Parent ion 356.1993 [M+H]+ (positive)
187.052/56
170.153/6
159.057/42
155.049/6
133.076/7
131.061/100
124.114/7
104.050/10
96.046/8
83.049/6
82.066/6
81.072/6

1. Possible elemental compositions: C18H30NO4P (+2.2 ppm), C20H25N3O3 (+6.8 ppm), C14H26N7O2P (+9.8 ppm); 43 CHNOPSFCl formulas within 10 ppm
2. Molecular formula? C20H25N3O3
3. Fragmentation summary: 187.052 C10H7N2O2+; 159.057 C9H7N2O+; 131.061 C8H7N2+; 104.050 C7H6N+; 96.046 C5H6NO+
4. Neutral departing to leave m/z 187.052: C10H19NO
5. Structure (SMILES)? CCOC1CC(N(C)C(=O)Cn2c(=O)cnc3ccccc32)C12CCC2
6. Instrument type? Bruker timsTOF Pro 2
7. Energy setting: 40 eV
8. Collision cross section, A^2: 193.2
